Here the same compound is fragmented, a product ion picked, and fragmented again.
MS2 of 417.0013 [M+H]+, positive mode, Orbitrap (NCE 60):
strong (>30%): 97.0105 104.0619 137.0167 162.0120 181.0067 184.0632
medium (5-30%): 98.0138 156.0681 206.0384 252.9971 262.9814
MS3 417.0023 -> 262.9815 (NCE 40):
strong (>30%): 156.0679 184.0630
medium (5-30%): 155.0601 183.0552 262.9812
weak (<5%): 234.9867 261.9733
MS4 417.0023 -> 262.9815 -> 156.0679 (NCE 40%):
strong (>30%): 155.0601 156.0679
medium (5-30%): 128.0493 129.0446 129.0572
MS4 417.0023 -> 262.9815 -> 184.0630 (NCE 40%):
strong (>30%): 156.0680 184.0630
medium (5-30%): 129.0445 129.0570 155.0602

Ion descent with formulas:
C17H14BrN4O2S+ -(C6H6N2OS)-> C11H8BrN2O+ -(CBrO)-> C10H8N2+
C17H14BrN4O2S+ -(C6H6N2OS)-> C11H8BrN2O+ -(Br)-> C11H8N2O+
Question: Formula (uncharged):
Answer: C17H13BrN4O2S
Question: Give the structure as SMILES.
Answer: O=C1NCCN(C(=O)c2nc3cccnc3s2)C1c1cccc(Br)c1
